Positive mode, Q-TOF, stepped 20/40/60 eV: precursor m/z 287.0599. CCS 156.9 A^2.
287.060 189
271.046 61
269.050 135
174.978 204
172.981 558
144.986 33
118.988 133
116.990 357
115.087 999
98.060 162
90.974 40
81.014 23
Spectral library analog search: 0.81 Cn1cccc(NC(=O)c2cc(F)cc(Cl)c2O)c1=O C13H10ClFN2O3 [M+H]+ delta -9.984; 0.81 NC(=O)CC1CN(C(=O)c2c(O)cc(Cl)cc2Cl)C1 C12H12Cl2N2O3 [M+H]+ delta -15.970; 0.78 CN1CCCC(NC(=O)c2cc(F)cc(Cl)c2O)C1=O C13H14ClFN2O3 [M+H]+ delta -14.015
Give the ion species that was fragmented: [M+H]+
Monoisotopic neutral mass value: 286.0520
State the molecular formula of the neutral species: C12H12ClFN2O3
Main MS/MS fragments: 172.981 C7H3ClFO2+, 116.990 C5H3ClF+, 115.087 C5H11N2O+
Total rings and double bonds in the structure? 7
Annotated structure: CN1CCC(NC(=O)c2cc(F)cc(Cl)c2O)C1=O
